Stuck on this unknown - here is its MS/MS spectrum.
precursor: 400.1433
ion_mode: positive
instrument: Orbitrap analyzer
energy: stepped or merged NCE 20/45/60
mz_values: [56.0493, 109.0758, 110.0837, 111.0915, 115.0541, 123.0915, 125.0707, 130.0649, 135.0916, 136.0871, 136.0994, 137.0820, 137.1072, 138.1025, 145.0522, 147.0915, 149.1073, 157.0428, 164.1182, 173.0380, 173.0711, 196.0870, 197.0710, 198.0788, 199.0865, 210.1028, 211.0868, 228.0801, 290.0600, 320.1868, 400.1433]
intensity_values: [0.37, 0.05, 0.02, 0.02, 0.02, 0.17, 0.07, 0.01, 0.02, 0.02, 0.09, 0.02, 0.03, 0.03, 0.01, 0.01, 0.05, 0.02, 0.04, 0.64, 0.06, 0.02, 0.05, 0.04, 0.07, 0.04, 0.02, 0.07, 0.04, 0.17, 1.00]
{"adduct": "[M+H]+", "formula": "C19H21N5O3S", "smiles": "Cc1nn(C)c(C)c1S(=O)(=O)N1CC(n2nc(-c3ccccc3)ccc2=O)C1"}
